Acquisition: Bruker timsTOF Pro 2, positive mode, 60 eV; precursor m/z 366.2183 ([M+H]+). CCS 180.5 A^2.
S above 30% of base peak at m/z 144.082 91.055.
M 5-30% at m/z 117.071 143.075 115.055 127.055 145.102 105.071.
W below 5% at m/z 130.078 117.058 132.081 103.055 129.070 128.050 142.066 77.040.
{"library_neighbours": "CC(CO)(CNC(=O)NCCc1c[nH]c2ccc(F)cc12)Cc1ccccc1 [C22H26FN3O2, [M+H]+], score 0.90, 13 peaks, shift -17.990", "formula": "C22H27N3O2", "fragments": "144.082 C10H10N+; 143.075 C10H9N+; 117.071 C9H9+; 115.055 C9H7+; 91.055 C7H7+", "smiles": "C(NC(=O)NCCc1c[nH]c2ccccc12)C(C)(CO)Cc1ccccc1", "name": "1-(2-benzyl-3-hydroxy-2-methylpropyl)-3-[2-(1H-indol-3-yl)ethyl]urea"}
